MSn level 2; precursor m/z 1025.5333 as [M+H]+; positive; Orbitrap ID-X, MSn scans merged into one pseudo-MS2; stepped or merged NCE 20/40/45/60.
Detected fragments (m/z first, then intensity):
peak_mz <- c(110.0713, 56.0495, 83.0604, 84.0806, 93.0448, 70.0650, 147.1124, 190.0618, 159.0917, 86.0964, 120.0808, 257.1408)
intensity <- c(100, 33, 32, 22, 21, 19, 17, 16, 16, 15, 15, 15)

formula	C50H68N14O10
fragments	159.0917 C10H11N2+; 120.0808 C8H10N+; 110.0713 C5H8N3+; 83.0604 C4H7N2+
diagnostic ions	159.0917 = tryptophan immonium; 120.0808 = phenylalanine immonium; 110.0713 = histidine immonium
class	Carboxylic acids and derivatives / Amino acids, peptides, and analogues
name	Bremelanotide
smiles	CCCCC(NC(C)=O)C(=O)NC1CC(=O)NCCCCC(C(=O)O)NC(=O)C(Cc2c[nH]c3ccccc23)NC(=O)C(CCCN=C(N)N)NC(=O)C(Cc2ccccc2)NC(=O)C(Cc2cnc[nH]2)NC1=O
